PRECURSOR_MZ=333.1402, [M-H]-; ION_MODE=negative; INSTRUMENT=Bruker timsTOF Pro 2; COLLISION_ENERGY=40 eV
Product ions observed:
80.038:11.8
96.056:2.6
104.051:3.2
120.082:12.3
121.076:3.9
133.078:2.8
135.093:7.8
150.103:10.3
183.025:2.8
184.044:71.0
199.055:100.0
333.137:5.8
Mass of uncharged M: 334.1463. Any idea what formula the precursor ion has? C16H21N4O2S-. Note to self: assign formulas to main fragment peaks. 199.055 C8H11N2O2S-; 184.044 C8H10NO2S-; 120.082 C8H10N-. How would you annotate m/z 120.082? C8H10N-. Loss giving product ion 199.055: C8H10N2. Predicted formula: C16H22N4O2S. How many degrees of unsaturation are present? 8. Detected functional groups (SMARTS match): aniline nitrogen; sulfonamide; benzene ring; piperidine; imidazole. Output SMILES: CN(C)c1cccc(S(=O)(=O)N2CCCC(c3ncc[nH]3)C2)c1.
